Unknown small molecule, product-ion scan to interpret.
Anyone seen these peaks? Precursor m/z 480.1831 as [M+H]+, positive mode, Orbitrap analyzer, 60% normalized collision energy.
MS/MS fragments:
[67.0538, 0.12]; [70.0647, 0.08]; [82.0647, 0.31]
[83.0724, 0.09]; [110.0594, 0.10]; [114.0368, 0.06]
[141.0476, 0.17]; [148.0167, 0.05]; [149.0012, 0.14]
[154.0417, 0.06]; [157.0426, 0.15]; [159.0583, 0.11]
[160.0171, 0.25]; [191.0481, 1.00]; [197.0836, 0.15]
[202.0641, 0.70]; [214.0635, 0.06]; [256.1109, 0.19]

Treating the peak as [M+H]+ leaves a neutral of 480.1831 - 1.0073 = 479.1758 Da.
Got 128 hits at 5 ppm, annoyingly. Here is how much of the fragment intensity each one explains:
C22H30ClN5O3S +0.1 ppm, 100%
C21H30N5O4PS +0.4 ppm, 99%
C17H35FNO9PS +0.8 ppm, 98%
C17H27F2N7O5S -0.9 ppm, 100%
Same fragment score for C22H30ClN5O3S and C17H27F2N7O5S; reported formula C22H30ClN5O3S (error +0.1 ppm, RDBE 10).
Formulas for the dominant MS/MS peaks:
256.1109 C11H18N3O2S+, loss of C11H13ClN2O
202.0641 C7H12N3O2S+, loss of C15H19ClN2O
197.0836 C10H14ClN2+, loss of C12H17N3O3S
191.0481 C6H11N2O3S+, loss of C16H20ClN3
160.0171 C4H6N3O2S+, loss of C18H25ClN2O
157.0426 C6H9N2OS+, loss of C16H22ClN3O2
82.0647 C5H8N+, loss of C17H23ClN4O3S
Interpreted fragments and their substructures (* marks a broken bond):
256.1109 *C1CCN(S(=O)(=O)c2cn(C(C)C)cn2)CC1
197.0836 *N1CCN(c2cccc(Cl)c2)CC1
82.0647 *C1CCN(*)CC1
Result: 1-(3-CHLOROPHENYL)-4-(1-{[1-(PROPAN-2-YL)-1H-IMIDAZOL-4-YL]SULFONYL}PIPERIDINE-4-CARBONYL)PIPERAZINE | C22H30ClN5O3S | CC(C)n1cnc(S(=O)(=O)N2CCC(C(=O)N3CCN(c4cccc(Cl)c4)CC3)CC2)c1
